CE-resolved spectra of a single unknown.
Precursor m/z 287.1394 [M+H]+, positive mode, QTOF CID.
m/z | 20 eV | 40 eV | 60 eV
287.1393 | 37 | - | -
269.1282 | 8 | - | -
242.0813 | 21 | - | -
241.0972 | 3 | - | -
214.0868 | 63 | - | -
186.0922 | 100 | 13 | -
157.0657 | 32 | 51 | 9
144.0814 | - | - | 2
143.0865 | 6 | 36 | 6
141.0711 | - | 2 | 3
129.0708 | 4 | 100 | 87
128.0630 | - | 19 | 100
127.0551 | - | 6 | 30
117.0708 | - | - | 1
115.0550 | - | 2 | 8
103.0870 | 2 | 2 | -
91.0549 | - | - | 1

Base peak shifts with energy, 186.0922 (C12H12NO+) first, then 128.0630 (C10H8+) at the top of the ramp.
{"fragments": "242.0813 C14H12NO3+, 214.0868 C13H12NO2+, 186.0922 C12H12NO+, 157.0657 C11H9O+, 143.0865 C11H11+, 129.0708 C10H9+, 128.0630 C10H8+, 127.0551 C10H7+", "formula": "C16H18N2O3", "smiles": "CCNC(=O)CN1C(=O)CC2(CCc3ccccc32)C1=O"}
